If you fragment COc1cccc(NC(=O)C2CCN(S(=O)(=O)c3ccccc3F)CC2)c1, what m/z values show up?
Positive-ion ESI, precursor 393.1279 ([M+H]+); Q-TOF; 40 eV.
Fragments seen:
[82.066, 98] "C5H8N+"
[95.030, 138] "C6H4F+"
[111.025, 41]
[123.036, 42]
[124.077, 55]
[158.992, 1000] "C6H4FO2S+"
[188.019, 413] "C7H7FNO2S+"
[242.065, 489] "C11H13FNO2S+"
